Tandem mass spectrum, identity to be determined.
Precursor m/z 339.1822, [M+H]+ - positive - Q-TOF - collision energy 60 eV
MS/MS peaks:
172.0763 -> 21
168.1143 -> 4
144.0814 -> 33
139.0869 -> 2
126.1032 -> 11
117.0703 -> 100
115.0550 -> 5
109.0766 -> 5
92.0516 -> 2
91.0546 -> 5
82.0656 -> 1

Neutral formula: C19H22N4O2. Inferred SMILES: Cc1cc(C)c2cc(C(=O)N3CCCC(c4noc(C)n4)C3)[nH]c2c1. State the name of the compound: 4,6-dimethyl-2-[3-(5-methyl-1,2,4-oxadiazol-3-yl)piperidine-1-carbonyl]-1H-indole.
